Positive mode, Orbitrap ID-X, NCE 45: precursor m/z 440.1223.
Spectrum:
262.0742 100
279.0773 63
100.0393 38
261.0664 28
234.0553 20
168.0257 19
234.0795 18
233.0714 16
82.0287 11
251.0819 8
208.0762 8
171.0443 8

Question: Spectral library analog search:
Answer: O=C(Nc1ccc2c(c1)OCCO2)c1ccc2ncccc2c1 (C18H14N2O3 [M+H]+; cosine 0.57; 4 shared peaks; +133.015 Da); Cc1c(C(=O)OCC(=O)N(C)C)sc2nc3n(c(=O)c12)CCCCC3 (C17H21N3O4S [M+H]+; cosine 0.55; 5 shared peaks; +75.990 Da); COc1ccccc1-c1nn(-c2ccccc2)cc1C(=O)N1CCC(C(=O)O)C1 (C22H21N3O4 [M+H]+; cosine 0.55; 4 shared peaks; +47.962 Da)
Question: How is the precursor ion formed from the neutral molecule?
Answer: [M+H]+
Question: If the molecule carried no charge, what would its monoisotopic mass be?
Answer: 439.1144
Question: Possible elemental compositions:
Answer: C19H28Cl2FNO3S (-0.2 ppm), C16H25NO11S (+0.4 ppm), C18H22N3O8P (+1.3 ppm), C23H16F3N3O3 (+1.5 ppm); 124 CHNOPSFCl formulas within 5 ppm
Question: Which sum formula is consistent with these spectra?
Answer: C23H16F3N3O3
Question: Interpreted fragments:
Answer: 279.0773 C16H11N2O3+; 262.0742 C16H10N2O2+; 251.0819 C15H11N2O2+; 234.0553 C15H8NO2+; 233.0714 C15H9N2O+; 171.0443 C11H7O2+; 168.0257 C8H4F2NO+
Question: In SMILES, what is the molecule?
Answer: O=C(Nc1cccc(C(F)(F)F)c1)c1cccc2cc(Oc3cc(CO)ncn3)ccc12
